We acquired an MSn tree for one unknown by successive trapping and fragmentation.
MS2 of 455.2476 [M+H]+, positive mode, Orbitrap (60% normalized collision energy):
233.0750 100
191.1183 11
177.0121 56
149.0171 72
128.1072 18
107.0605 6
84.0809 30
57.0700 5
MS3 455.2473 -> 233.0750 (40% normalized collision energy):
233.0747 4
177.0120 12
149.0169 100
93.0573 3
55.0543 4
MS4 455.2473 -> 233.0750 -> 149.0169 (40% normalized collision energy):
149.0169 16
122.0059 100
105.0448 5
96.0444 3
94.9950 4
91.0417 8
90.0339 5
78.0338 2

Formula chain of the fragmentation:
C25H35N4O2S+ -(C13H22N2O)-> C12H13N2OS+ -(C5H8O)-> C7H5N2S+
Formula: C25H34N4O2S
Class: Benzenoids > Benzene and substituted derivatives > N-phenylthioureas
Smiles: CN(C)CCCCC(=O)Nc1ccc(NC(=S)NC(=O)c2ccc(C(C)(C)C)cc2)cc1
Name: Tenovin-6
